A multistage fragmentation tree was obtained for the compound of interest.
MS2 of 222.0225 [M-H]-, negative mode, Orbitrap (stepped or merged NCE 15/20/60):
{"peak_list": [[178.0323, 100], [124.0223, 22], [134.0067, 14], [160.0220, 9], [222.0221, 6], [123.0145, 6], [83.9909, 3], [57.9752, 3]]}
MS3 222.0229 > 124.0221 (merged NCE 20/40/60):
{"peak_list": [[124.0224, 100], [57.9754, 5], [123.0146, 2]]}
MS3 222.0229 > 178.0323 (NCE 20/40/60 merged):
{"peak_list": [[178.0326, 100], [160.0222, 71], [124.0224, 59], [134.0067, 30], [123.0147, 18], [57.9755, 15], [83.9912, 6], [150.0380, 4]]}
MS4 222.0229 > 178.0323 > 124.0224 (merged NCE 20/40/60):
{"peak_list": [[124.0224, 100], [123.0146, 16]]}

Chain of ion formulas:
C10H8NO3S- -(C4H2O3)-> C6H6NS-
C10H8NO3S- -(CO2)-> C9H8NOS- -(C3H2O)-> C6H6NS-
Elemental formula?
C10H9NO3S
Best-matching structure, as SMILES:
c12ccccc1SC(CC(=O)O)C(=O)N2
